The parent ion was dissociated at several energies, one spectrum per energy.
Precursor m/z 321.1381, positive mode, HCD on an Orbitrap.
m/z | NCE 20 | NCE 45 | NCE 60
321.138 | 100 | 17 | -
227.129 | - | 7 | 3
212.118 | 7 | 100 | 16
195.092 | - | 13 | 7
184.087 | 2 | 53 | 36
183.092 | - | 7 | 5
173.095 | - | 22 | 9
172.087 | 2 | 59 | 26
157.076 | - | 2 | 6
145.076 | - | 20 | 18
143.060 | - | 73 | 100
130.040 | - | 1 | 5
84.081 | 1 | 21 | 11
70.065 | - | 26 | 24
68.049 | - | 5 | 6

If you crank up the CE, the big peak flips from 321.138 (C15H21N4O2S+) to 143.060 (C9H7N2+).
Adduct	[M+H]+
Fragments	212.118 C13H14N3+, 195.092 C13H11N2+, 184.087 C11H10N3+, 173.095 C10H11N3+, 172.087 C10H10N3+, 145.076 C9H9N2+, 143.060 C9H7N2+, 84.081 C5H10N+
Formula	C15H20N4O2S
Smiles	Cc1nc2ccccc2nc1N1CCC(N(C)S(C)(=O)=O)C1
